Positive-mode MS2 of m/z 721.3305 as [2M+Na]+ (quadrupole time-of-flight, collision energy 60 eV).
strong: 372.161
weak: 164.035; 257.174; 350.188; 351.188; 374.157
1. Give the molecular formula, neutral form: C19H27NO3S
2. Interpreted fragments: 372.161 C19H27NNaO3S+
3. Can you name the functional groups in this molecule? amide; sulfone; benzene ring; piperidine
4. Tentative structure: Cc1cc(C)cc(C2CCN(C(=O)CC3CCS(=O)(=O)C3)CC2)c1
